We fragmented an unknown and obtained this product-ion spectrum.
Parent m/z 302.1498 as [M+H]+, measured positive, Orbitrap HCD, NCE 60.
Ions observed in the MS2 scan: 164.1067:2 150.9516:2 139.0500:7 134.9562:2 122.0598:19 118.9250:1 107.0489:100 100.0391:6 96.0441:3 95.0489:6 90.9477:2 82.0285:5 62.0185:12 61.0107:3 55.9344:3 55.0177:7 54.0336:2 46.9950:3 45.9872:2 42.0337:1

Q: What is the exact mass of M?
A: 301.1426
Q: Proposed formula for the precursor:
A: C16H20N3O3+
Q: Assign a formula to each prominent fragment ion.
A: 139.0500 C6H7N2O2+; 122.0598 C7H8NO+; 107.0489 C7H7O+; 95.0489 C6H7O+
Q: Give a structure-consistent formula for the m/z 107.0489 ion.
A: C7H7O+
Q: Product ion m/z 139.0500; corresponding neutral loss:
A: C10H13NO
Q: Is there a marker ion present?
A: 107.0489 = hydroxybenzyl
Q: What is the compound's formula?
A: C16H19N3O3
Q: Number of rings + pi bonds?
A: 9
Q: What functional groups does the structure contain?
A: amide, methoxy, benzene ring, pyrimidine
Q: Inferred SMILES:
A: CCCOc1ccc(CNC(=O)c2cnc(OC)nc2)cc1
Q: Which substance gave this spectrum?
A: 2-METHOXY-N-[(4-PROPOXYPHENYL)METHYL]PYRIMIDINE-5-CARBOXAMIDE
